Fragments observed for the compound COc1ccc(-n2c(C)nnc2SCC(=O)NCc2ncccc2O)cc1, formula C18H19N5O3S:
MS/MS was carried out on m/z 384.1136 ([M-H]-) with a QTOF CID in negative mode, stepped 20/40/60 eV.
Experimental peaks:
107.0381 23
121.0404 3
123.0561 100
161.0355 7
188.0830 3
220.0555 38
277.0773 21
384.1144 39
